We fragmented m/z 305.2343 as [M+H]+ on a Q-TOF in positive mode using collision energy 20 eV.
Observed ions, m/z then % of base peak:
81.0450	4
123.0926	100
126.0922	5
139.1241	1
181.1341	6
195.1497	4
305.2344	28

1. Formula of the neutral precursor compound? C17H28N4O
2. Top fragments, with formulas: 195.1497 C11H19N2O+; 181.1341 C10H17N2O+; 126.0922 C7H12NO+; 123.0926 C7H11N2+; 81.0450 C4H5N2+
3. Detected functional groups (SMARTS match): amide; tertiary amine; pyrrolidine; pyrazole
4. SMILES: CCCn1cc(CN2CCCC2CN(C(C)=O)C2CC2)cn1
5. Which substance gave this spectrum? N-cyclopropyl-N-({1-[(1-propyl-1H-pyrazol-4-yl)methyl]pyrrolidin-2-yl}methyl)acetamide
